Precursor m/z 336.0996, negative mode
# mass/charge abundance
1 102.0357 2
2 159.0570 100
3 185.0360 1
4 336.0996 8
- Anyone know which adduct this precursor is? [M-H]-
- Which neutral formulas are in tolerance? C18H21ClFNS (+0.4 ppm), C18H15N3O4 (+1.8 ppm), C15H22ClF2NOS (-2.9 ppm), C11H23F3NO3PS (-5.8 ppm), C9H18F3N3O7 (-8.3 ppm); 69 CHNOPSFCl formulas within 10 ppm
- What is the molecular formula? C18H15N3O4
- Please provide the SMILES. O=C(Cc1n[nH]c(=O)c2ccccc12)Nc1ccc2c(c1)OCCO2
- Which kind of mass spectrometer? Bruker timsTOF Pro 2
- Which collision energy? stepped 20/40/60 eV
- CCS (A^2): 185.9
